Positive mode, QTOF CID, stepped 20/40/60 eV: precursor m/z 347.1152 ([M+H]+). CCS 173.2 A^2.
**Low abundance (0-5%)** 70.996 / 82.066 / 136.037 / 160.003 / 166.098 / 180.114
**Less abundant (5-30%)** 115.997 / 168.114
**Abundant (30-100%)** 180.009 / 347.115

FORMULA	C14H17F3N4OS
SMILES	Cc1noc(C2CCN(Cc3cnc(CC(F)(F)F)s3)CC2)n1
